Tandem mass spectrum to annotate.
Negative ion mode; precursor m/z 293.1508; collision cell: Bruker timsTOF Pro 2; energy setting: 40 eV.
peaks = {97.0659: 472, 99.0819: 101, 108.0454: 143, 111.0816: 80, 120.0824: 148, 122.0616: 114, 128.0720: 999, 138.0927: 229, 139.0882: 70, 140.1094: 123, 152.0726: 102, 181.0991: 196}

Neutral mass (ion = [M-H]-): 293.1508 + 1.0073 = 294.1581 Da.
Mass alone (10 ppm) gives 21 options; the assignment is C15H22N2O4, error +0.4 ppm, RDBE 6.
Fragment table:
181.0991 C9H13N2O2-, loss of C6H8O2
140.1094 C8H14NO-, loss of C7H7NO3
138.0927 C8H12NO-, loss of C7H9NO3
128.0720 C6H10NO2-, loss of C9H11NO2
120.0824 C8H10N-, loss of C7H11NO4
108.0454 C6H6NO-, loss of C9H15NO3
97.0659 C6H9O-, loss of C9H12N2O3
Pieces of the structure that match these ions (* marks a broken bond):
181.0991 *NC(=O)C(C)Cc1c(C)noc1C
140.1094 *C(C)Cc1c(C)noc1C
138.0927 *C(C)Cc1c(C)noc1C
128.0720 *NC(C)(C(=O)O)C1CC1
These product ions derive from Cc1noc(C)c1CC(C)C(=O)NC(C)(C(=O)O)C1CC1, molecular formula C15H22N2O4.
